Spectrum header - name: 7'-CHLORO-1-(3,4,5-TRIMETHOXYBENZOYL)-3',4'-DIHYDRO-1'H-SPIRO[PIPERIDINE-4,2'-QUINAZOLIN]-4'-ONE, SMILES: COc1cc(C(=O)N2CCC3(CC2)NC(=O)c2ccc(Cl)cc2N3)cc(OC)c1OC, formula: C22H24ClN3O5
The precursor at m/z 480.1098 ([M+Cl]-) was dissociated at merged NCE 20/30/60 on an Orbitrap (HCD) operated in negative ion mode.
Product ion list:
strong (>30%): 233.048 [C12H10ClN2O-] 444.133 [C22H23ClN3O5-]
medium (5-30%): 205.016 210.076 221.048 [C11H10ClN2O-]
